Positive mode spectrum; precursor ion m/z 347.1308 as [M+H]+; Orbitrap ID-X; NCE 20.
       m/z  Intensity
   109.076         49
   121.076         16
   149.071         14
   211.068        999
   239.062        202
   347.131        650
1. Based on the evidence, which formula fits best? C17H16F2N4O2
2. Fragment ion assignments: 239.062 C11H9F2N2O2+, 211.068 C10H9F2N2O+, 109.076 C6H9N2+
3. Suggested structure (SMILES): Cc1ccnc(NC(=O)CN2CCN(c3ccc(F)c(F)c3)C2=O)c1
